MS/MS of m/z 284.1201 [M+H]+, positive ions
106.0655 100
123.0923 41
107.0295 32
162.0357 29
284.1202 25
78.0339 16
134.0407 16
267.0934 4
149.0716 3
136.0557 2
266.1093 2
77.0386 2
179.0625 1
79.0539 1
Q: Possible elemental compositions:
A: C13H15F2N3O2 (-1.4 ppm), C8H16ClF2N7 (+1.6 ppm), C16H14FN3O (+2.6 ppm), C12H20ClF2NO2 (-7.9 ppm); 21 CHNOPSFCl formulas within 10 ppm
Q: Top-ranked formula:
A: C16H14FN3O
Q: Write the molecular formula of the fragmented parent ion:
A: C16H15FN3O+
Q: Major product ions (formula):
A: 267.0934 C16H12FN2O+; 162.0357 C9H5FNO+; 149.0716 C8H9N2O+; 134.0407 C8H5FN+; 106.0655 C7H8N+; 78.0339 C5H4N+
Q: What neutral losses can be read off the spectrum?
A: H3N (ammonia) to 267.0934
Q: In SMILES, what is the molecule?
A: CC(NC(=O)c1cc2c(F)cccc2[nH]1)c1ccccn1
Q: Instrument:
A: Bruker timsTOF Pro 2
Q: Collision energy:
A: 20/40/60 eV combined
Q: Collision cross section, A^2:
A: 166.8
